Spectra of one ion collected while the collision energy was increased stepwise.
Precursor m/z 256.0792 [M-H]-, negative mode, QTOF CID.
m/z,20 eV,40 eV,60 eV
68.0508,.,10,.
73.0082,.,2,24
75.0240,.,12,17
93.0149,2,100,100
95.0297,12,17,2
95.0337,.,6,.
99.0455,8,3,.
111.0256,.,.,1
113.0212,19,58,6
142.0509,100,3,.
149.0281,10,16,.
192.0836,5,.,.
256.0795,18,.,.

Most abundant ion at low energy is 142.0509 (C6H8NO3-); at high energy it is 93.0149 (C6H2F-).
- Elemental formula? C12H13F2NO3
- What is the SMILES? O=C(O)C(NC(=O)c1c(F)cccc1F)C(C)C
